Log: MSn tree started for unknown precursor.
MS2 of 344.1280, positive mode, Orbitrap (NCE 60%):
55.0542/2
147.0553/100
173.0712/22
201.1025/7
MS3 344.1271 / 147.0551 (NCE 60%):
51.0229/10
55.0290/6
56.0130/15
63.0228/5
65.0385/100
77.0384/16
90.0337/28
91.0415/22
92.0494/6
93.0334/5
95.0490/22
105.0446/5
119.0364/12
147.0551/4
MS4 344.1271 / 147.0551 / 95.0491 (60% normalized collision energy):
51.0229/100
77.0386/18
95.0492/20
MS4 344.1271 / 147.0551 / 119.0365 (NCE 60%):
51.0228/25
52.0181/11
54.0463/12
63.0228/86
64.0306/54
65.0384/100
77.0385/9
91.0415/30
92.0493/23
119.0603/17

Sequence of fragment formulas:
C17H19ClN5O+, minus C9H12ClN3 gives C8H7N2O+, minus C2N2 gives C6H7O+
C17H19ClN5O+, minus C9H12ClN3 gives C8H7N2O+, minus CH2N gives C7H5NO+
Q: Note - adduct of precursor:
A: [M+H]+
Q: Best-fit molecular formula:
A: C17H18ClN5O
Q: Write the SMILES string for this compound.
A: CN(c1ncc(Cl)cn1)C1CCN(c2nc3ccccc3o2)CC1
Q: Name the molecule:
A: N-[1-(1,3-benzoxazol-2-yl)piperidin-4-yl]-5-chloro-N-methylpyrimidin-2-amine
